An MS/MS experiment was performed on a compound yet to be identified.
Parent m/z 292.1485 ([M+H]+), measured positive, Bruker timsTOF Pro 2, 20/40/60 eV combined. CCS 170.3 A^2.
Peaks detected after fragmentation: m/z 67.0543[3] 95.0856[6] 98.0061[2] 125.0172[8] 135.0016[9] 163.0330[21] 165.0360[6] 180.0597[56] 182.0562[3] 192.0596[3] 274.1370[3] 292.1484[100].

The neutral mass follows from [M+H]+ as 292.1485 - 1.0073 = 291.1412 Da.
Searched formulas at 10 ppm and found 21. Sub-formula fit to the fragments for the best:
C9H20F3N3O4 +2.2 ppm, 27%
C15H21N3OS +2.4 ppm, 95%
C14H23ClFNO2 +3.7 ppm, 25%
C12H19F2N3O3 +6.1 ppm, 64%
C8H18FN9S +7.7 ppm, 71%
Preferred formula C15H21N3OS -- +2.4 ppm, RDBE 7, strongest fragment support.
Going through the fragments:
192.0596 C9H10N3S+, loss of C6H12O
180.0597 C8H10N3S+, loss of C7H12O
163.0330 C8H7N2S+, loss of C7H15NO
135.0016 C6H3N2S+, loss of C9H19NO
95.0856 C7H11+, loss of C8H11N3OS
67.0543 C5H7+, loss of C10H15N3OS
Explained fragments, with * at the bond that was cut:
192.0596 *CNc1nc(CC)nc2sccc12
180.0597 *Nc1nc(CC)nc2sccc12
163.0330 *c1nc(CC)nc2sccc12
135.0016 *c1nc(*)c2ccsc2n1
Correct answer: CCc1nc(NCC2(CO)CCCC2)c2ccsc2n1 with formula C15H21N3OS
